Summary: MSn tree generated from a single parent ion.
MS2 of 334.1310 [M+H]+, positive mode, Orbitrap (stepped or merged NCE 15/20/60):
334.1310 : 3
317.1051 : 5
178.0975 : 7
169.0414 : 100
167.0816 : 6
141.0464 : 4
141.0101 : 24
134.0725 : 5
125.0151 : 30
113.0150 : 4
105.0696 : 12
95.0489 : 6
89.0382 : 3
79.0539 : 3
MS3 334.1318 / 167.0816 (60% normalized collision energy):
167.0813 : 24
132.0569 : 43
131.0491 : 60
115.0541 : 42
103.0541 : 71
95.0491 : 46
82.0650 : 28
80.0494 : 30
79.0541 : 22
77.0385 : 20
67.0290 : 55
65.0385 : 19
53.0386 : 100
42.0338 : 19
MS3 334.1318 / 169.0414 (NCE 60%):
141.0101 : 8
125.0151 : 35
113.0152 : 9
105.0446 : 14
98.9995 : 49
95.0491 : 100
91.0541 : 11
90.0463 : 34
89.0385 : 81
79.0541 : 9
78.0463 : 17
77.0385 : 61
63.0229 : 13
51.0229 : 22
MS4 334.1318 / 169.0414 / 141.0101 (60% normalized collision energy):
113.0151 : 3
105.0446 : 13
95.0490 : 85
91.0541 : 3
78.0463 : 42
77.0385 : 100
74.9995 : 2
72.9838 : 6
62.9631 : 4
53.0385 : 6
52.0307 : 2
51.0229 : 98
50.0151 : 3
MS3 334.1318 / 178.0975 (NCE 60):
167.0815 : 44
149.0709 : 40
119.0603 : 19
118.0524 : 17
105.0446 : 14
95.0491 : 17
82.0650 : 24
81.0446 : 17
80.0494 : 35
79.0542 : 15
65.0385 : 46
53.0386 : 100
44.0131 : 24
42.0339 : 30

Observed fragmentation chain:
C17H21ClN3O2+, minus C8H11N3O gives C9H10ClO+, minus C2H4 gives C7H6ClO+
C17H21ClN3O2+, minus C8H9ClO gives C9H12N3O+
- Based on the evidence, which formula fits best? C17H20ClN3O2
- Elucidated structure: C(NC(=O)c1cc(C2CC2)n(C)n1)c1ccc(Cl)cc1OCC
